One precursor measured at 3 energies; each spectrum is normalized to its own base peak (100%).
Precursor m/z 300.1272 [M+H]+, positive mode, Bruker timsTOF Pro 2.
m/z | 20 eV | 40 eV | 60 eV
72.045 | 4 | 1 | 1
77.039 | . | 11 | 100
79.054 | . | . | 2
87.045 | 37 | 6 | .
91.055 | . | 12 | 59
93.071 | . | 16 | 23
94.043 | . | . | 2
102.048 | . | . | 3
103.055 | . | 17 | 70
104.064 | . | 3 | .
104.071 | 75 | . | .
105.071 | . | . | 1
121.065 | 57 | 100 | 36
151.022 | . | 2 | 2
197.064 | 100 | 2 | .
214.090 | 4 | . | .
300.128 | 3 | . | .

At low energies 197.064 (C10H13O2S+) dominates the spectrum; 77.039 (C6H5+) does so at high energies.
{"formula": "C14H21NO4S", "smiles": "CCS(=O)(=O)c1ccc(C(C)NC(=O)CCOC)cc1"}
